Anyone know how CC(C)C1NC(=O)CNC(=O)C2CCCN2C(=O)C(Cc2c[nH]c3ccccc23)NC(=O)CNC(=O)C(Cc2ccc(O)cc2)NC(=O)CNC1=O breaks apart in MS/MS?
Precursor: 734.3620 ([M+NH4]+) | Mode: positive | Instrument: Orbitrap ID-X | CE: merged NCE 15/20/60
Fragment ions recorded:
- big peaks (> 30 %): 70.065 [C4H8N+]; 717.335 [C36H45N8O8+]; 155.081; 136.076 [C8H10NO+]; 127.086; 159.092 [C10H11N2+]
- mid-size peaks (5–30 %): 72.081 [C4H10N+]; 211.124; 193.098; 132.081 [C9H10N+]; 247.145; 171.092
